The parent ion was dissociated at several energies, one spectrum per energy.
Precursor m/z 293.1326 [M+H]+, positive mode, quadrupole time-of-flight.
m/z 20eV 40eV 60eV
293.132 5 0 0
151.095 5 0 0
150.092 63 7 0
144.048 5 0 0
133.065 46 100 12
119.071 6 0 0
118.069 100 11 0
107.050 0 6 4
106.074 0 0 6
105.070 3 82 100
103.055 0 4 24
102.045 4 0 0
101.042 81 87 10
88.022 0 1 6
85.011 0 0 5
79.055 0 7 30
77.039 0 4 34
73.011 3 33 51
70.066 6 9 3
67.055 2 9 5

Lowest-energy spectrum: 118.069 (C5H12NS+) on top. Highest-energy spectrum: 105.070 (C8H9+) on top.
formula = C15H20N2O2S
smiles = CSC1(CNC(=O)NC2COc3ccccc3C2)CC1
